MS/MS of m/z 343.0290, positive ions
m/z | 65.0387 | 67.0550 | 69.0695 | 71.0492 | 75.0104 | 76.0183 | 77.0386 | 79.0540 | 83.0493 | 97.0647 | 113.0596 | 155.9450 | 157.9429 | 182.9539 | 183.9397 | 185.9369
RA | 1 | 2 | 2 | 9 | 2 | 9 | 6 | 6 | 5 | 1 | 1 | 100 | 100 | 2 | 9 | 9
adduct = [M+H]+
formula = C13H15BrN2O4
fragments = 183.9397 C6H3BrNO+, 155.9450 C5H3BrN+, 83.0493 C5H7O+, 79.0540 C6H7+, 77.0386 C6H5+, 76.0183 C5H2N+, 71.0492 C4H7O+
smiles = O=C(O)CC1(NC(=O)c2ccc(Br)cn2)CCOCC1
instrument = Bruker timsTOF Pro 2
collision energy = 60 eV
ccs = 166.6
